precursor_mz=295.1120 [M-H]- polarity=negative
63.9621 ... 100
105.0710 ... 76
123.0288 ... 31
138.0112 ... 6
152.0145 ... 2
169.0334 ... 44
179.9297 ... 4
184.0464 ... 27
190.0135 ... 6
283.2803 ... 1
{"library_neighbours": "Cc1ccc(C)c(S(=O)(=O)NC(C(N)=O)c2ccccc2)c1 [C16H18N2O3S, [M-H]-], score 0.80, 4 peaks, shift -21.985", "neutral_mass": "296.1195", "candidate_formulas": "C12H22F2N2S2 (+0.1 ppm), C14H20N2O3S (-0.6 ppm), C13H22ClFO4 (+0.7 ppm), C12H14F2N6O (-1.5 ppm); 35 CHNOPSFCl formulas within 10 ppm", "formula": "C14H20N2O3S", "fragments": "169.0334 C8H9O2S-, 123.0288 C7H7S-, 105.0710 C8H9-, 63.9621 O2S-", "smiles": "Cc1ccc(C)c(S(=O)(=O)NC2C(=O)NCC2(C)C)c1", "name": "N-(4,4-dimethyl-2-oxopyrrolidin-3-yl)-2,5-dimethylbenzene-1-sulfonamide", "instrument": "Bruker timsTOF Pro 2", "collision_energy": "60 eV", "ccs": "168.6"}
